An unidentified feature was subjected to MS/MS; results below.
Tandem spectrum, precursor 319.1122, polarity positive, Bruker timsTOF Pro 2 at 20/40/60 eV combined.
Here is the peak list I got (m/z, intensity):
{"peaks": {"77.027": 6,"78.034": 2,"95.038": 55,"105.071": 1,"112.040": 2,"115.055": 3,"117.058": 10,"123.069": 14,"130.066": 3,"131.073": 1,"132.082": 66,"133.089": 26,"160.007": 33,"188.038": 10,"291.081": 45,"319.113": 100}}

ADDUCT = [M+H]+
FORMULA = C16H18N2O3S
SMILES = CCOc1ccc(S(=O)(=O)N2CCCc3ccccc32)cn1
